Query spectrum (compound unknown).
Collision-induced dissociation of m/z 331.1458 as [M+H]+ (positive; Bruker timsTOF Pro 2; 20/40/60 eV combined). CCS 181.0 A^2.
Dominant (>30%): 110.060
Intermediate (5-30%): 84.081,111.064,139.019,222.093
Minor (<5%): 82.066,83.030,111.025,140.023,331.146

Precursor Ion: C18H20FN2O3+
Diagnostic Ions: 84.081 = tetrahydropyridinium (piperidine type)
Formula: C18H19FN2O3
Smiles: c1(C)cnccc1OC1CCN(C(=O)c2cccc(F)c2O)CC1
